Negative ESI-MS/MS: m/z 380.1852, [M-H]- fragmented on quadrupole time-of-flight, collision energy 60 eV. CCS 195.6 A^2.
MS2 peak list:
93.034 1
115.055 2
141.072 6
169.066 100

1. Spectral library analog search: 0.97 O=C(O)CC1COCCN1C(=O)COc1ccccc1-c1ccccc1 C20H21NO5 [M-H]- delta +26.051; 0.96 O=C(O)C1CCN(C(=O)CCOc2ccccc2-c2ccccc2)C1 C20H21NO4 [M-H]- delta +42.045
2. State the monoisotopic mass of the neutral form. 381.1940
3. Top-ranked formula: C23H27NO4
4. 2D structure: O=C(O)CCC1CCCN(C(=O)CCOc2ccccc2-c2ccccc2)C1
